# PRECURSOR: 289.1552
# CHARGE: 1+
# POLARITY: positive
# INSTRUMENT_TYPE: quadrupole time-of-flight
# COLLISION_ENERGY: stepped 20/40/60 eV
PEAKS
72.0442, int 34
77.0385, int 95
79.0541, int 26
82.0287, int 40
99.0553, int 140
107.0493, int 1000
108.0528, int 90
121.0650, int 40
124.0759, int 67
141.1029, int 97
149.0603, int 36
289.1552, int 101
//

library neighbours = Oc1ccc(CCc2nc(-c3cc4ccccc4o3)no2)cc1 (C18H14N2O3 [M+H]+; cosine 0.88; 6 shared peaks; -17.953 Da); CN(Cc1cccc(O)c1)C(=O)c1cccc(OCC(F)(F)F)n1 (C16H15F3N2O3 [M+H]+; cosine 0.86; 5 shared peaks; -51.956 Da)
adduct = [M+H]+
candidate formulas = C8H22ClFN6O2 (+0.8 ppm), C7H22FN6O3P (+1.5 ppm), C16H20N2O3 (+1.8 ppm), C16H23ClF2 (+7.9 ppm); 20 CHNOPSFCl formulas within 10 ppm
formula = C16H20N2O3
smiles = CC(C)c1cc(CNC(=O)CCc2ccc(O)cc2)on1
